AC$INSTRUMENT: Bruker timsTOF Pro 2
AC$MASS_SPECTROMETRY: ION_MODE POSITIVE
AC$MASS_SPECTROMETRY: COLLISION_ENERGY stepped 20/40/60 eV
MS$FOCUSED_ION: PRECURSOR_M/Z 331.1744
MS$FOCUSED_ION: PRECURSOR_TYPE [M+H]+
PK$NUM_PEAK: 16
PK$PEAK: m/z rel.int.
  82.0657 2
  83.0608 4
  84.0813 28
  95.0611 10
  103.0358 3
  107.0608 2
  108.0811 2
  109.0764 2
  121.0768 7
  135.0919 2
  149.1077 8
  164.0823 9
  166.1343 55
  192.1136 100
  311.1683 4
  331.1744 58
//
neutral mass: 330.1667
fragments: 192.1136 C10H14N3O+; 166.1343 C9H16N3+; 164.0823 C8H10N3O+; 149.1077 C9H13N2+; 84.0813 C5H10N+
diagnostic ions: 84.0813 = tetrahydropyridinium (piperidine type)
formula: C15H21F3N4O
rdbe: 6
smiles: Cn1nccc1C1CCN(C(=O)NCC2(C(F)(F)F)CC2)CC1
